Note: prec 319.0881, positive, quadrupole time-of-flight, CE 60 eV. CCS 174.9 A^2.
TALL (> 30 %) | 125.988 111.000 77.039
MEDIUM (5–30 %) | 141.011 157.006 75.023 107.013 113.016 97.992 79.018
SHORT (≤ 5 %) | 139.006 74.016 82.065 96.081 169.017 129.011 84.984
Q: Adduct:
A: [M+H]+
Q: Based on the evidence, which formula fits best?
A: C13H19ClN2O3S
Q: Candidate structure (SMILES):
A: COc1ccc(S(=O)(=O)N2CCC(N)CC2C)cc1Cl
